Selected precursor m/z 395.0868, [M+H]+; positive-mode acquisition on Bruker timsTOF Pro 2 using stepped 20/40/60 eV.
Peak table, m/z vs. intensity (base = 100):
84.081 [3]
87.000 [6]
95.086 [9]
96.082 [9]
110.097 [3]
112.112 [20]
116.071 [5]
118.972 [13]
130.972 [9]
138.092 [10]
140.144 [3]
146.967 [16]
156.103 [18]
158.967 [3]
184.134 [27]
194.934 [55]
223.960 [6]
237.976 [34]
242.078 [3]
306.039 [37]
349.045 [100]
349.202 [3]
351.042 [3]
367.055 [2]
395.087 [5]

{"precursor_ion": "C15H24ClN2O4S2+", "formula": "C15H23ClN2O4S2", "rdbe": "5", "smiles": "CCOC(=O)N1CCC(C(C)NS(=O)(=O)c2cc(C)c(Cl)s2)CC1", "name": "ethyl 4-[1-(5-chloro-4-methylthiophene-2-sulfonamido)ethyl]piperidine-1-carboxylate"}
